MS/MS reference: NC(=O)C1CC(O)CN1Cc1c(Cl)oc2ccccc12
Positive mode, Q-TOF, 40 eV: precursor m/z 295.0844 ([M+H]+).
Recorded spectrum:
101.039(48) 102.047(66) 137.016(220) 165.011(1000)
Collision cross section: 161.9
